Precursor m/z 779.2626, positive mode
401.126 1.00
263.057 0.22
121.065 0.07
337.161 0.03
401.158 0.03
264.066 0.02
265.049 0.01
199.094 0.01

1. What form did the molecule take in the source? [2M+Na]+
2. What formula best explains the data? C17H22N4O4S
3. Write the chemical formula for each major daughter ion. 121.065 C8H9O+
4. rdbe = 9
5. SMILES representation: COc1cccc(CS(=O)(=O)NC2CCCN(c3ccnn3C)C2=O)c1
6. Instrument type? Bruker timsTOF Pro 2
7. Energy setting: 60 eV
8. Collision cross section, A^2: 259.4
